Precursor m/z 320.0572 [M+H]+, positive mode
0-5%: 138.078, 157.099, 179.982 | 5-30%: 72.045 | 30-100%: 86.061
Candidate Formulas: C16H14FNOS2 (-0.5 ppm), C10H13F4NO4S (-0.7 ppm), C12H15Cl2N3O3 (+2.7 ppm), C16H15ClNO2P (-9.3 ppm), C8H11ClFN9S (-9.9 ppm); 70 CHNOPSFCl formulas within 10 ppm
Formula: C12H15Cl2N3O3
Groups: amide; secondary amine; pyridine; morpholine; aryl chloride
Name: N-{2-[(3,5-dichloropyridin-2-yl)oxy]ethyl}morpholine-3-carboxamide
Smiles: O=C(NCCOc1ncc(Cl)cc1Cl)C1COCCN1
Instrument: Bruker timsTOF Pro 2
Collision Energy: 40 eV
Ccs: 237.3
